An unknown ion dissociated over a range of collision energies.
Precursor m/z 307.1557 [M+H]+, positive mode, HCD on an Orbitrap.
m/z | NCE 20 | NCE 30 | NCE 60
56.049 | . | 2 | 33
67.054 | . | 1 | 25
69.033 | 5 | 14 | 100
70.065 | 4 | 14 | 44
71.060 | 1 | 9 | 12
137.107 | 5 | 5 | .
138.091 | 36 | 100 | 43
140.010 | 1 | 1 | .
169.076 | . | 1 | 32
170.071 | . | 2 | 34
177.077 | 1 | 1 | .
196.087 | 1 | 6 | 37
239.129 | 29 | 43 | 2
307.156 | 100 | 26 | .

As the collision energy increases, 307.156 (C18H19N4O+) gives way to 69.033 (C4H5O+) as the dominant ion.
{"fragments": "239.129 C14H15N4+; 196.087 C12H10N3+; 170.071 C10H8N3+; 169.076 C11H9N2+; 138.091 C8H12NO+; 70.065 C4H8N+; 69.033 C4H5O+; 56.049 C3H6N+", "formula": "C18H18N4O", "smiles": "c12ccccc1c(N1CCN(C(=O)C3CC3)CC1)c(C#N)cn2"}
